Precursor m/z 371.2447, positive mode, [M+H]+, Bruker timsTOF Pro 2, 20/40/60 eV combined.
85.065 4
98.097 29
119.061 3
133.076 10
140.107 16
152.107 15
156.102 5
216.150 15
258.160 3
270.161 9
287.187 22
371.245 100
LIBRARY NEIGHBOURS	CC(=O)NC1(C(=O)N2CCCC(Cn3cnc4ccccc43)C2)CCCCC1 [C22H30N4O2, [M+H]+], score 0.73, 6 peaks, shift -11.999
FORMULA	C21H30N4O2
FRAGMENTS	287.187 C16H23N4O+; 216.150 C13H18N3+; 152.107 C9H14NO+; 140.107 C8H14NO+; 98.097 C6H12N+
RDBE	9
SMILES	CC(C)CC(=O)NCCC(=O)N1CCCC(Cn2cnc3ccccc32)C1
